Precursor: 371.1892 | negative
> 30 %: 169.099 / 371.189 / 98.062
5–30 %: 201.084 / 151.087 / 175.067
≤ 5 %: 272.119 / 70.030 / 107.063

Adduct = [M-H]-
Neutral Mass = 372.1962
Formula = C20H25FN4O2
Fragments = 201.084 C12H10FN2-, 169.099 C8H13N2O2-, 98.062 C5H8NO-
Smiles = Cc1c(C(C)NC(=O)CCNC(=O)C2CC2C)cnn1-c1ccc(F)cc1
Name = N-{1-[1-(4-fluorophenyl)-5-methyl-1H-pyrazol-4-yl]ethyl}-3-[(2-methylcyclopropyl)formamido]propanamide
Instrument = Bruker timsTOF Pro 2
Collision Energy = stepped 20/40/60 eV
Ccs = 190.7
